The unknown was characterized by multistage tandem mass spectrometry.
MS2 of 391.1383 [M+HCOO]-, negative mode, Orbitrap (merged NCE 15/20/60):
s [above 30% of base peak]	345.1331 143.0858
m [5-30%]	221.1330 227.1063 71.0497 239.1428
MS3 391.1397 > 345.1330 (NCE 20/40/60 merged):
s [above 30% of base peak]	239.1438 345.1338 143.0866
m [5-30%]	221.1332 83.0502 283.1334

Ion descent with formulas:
C20H23O8- -(CH2O2)-> C19H21O6-
Q: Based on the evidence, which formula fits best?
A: C19H22O6
Q: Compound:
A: Gibberellins
Q: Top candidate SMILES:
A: C1C2(O)CCC3C1(CC2=C)C(C(=O)O)C1C32C=CC(O)C1(C)C(=O)O2
